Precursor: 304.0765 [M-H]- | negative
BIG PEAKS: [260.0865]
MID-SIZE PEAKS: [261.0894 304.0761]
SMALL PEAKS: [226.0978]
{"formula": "C14H15N3O3S", "fragments": "260.0865 C13H14N3OS-", "smiles": "O=C(O)c1csc(NC(=O)c2ccn(C3CCCC3)n2)c1", "instrument": "Bruker timsTOF Pro 2", "collision_energy": "20 eV", "ccs": "179.6"}
